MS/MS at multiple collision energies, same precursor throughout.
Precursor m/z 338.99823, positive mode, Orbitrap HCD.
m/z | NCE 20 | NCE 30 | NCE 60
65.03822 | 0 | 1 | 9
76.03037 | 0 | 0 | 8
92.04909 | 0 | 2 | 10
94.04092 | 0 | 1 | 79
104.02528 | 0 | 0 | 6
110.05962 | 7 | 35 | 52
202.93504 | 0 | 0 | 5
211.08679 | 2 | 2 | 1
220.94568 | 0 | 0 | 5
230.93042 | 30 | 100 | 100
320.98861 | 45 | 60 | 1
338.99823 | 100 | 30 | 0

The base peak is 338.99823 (C13H12IN2O+) when the collision energy is low and 230.93042 (C7H4IO+) when it is high.
Selected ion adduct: [M+H]+
Peak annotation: 320.98861 C13H10IN2+; 230.93042 C7H4IO+; 92.04909 C6H6N+
Anyone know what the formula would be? C13H11IN2O
Assigned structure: Cc1cccnc1NC(=O)c1ccccc1I
Substance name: 2-iodo-N-(3-methylpyridin-2-yl)benzamide
